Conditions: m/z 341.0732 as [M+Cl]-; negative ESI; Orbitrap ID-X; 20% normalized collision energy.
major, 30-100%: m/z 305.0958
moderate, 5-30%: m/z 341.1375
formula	C15H18N2O3S
smiles	Cc1oncc1C(=O)NCC1(c2cccs2)CCOCC1
